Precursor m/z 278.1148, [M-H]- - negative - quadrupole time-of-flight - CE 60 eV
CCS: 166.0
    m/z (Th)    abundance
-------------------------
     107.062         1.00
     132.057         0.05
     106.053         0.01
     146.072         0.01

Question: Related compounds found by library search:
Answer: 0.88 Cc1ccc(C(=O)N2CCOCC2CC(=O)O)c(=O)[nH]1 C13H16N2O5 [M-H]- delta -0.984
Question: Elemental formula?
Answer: C13H17N3O4
Question: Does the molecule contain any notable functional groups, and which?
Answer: carboxylic acid; amide; morpholine; pyrimidine
Question: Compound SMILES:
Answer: Cc1ncc(C(=O)N2CCOCC2CC(=O)O)c(C)n1
